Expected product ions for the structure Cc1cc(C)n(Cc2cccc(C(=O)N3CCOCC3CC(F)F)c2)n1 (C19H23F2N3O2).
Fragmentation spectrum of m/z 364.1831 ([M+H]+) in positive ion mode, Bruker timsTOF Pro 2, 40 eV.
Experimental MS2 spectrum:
m/z 91.0548 intensité 0.29
m/z 119.0497 intensité 1.00
m/z 213.1028 intensité 0.05
Ion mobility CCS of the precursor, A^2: 183.5
